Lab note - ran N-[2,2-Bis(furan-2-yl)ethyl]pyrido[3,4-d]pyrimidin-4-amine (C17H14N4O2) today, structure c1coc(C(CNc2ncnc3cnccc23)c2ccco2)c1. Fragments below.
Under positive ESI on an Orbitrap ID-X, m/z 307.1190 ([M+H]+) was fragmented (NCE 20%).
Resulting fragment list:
Big peaks (over 30%): [307.1186 [C17H15N4O2+]]
Mid-size peaks (5 to 30%): [147.0663 [C7H7N4+] 159.0663 [C8H7N4+] 160.0741 [C8H8N4+] 161.0595 [C10H9O2+] 239.0925 [C13H11N4O+]]
